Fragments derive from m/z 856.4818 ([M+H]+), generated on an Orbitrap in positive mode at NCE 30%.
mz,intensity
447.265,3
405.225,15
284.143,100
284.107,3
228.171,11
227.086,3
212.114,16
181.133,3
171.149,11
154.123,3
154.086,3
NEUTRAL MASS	855.4749
PRECURSOR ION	C36H66N13O9S+
FRAGMENTS	284.107 C12H18N3O3S+, 228.171 C11H22N3O2+, 212.114 C8H14N5O2+, 171.149 C9H19N2O+, 154.123 C9H16NO+
FORMULA	C36H65N13O9S
GROUPS	amide, urea, guanidine, thioether
SMILES	[N-]=[N+]=NCC(=O)NC(CCCN=C(N)N)C(=O)NCC(=O)NCCCCCC(=O)NCCCOCCOCCOCCCNC(=O)CCCCC1SCC2NC(=O)NC21
